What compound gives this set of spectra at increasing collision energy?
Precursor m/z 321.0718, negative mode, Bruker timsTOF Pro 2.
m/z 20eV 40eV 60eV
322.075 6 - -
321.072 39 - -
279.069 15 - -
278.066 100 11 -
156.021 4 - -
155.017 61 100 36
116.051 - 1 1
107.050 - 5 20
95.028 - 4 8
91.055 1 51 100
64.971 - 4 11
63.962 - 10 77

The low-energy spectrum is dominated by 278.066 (C14H13FNO2S-), the high-energy spectrum by 91.055 (C7H7-).
1. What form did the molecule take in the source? [M-H]-
2. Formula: C15H15FN2O3S
3. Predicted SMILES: Cc1ccccc1S(=O)(=O)NC(C(N)=O)c1ccc(F)cc1
